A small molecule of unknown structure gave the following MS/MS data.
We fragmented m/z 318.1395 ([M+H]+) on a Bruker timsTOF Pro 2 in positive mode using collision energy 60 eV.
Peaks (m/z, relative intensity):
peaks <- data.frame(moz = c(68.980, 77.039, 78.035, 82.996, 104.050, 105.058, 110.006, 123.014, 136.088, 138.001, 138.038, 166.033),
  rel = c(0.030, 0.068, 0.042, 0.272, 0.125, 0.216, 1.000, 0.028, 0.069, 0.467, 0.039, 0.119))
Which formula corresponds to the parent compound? C15H19N5OS
Top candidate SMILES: CCSc1ccc(C(=O)NCCc2nncn2C2CC2)cn1
